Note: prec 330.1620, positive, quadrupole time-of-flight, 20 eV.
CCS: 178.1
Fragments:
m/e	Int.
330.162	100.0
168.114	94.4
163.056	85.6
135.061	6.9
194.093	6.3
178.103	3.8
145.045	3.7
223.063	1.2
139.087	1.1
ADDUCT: [M+H]+
FORMULA: C18H20FN3O2
RDBE: 10
SMILES: Cc1noc(C2CCCN(C(=O)C3CC3c3ccccc3F)C2)n1
